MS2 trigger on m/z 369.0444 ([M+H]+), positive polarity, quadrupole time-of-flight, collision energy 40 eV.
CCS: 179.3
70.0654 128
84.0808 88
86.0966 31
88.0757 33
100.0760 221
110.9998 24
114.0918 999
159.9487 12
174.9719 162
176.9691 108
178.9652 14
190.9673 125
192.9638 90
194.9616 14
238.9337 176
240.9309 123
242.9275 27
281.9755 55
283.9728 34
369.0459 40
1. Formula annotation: C13H18Cl2N2O4S
2. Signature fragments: 100.0760 = methylene-morpholinium
3. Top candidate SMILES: COc1cc(Cl)c(S(=O)(=O)NCCN2CCOCC2)cc1Cl
